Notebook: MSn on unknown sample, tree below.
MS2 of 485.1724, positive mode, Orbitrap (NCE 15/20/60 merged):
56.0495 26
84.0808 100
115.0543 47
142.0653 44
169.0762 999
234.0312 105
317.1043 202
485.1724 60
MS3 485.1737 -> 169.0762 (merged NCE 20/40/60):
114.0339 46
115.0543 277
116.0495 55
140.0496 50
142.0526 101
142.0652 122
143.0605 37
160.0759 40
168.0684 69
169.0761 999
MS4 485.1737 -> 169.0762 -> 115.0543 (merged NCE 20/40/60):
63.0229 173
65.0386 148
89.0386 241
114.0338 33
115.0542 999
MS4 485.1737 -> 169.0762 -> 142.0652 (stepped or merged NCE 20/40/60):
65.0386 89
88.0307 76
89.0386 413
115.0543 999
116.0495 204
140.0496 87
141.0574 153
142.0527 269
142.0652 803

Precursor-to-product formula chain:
C24H24F3N6S+ -(C13H15F3N4S)-> C11H9N2+ -(C2H2N2)-> C9H7+
C24H24F3N6S+ -(C13H15F3N4S)-> C11H9N2+ -(CHN)-> C10H8N+
Ion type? [M+H]+
Formula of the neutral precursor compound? C24H23F3N6S
Candidate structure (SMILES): FC(F)(F)Cc1cc2c(NC3CCN(Cc4ccc5[nH]c(C#N)cc5c4C)CC3)ncnc2s1
